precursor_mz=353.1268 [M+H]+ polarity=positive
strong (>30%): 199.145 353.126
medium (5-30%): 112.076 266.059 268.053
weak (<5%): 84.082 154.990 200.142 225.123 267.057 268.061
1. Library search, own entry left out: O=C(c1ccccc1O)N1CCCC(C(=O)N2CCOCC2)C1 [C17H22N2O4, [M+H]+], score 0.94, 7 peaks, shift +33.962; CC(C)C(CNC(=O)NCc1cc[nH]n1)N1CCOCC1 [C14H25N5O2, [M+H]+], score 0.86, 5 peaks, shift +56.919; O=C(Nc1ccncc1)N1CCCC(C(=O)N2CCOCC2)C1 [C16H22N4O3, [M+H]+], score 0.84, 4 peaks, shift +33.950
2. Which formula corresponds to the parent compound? C17H21ClN2O4
3. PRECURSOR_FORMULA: C17H22ClN2O4+
4. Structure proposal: O=C(c1c(O)cccc1Cl)N1CCCC(C(=O)N2CCOCC2)C1
5. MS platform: Bruker timsTOF Pro 2
6. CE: 20 eV
7. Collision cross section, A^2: 177.2
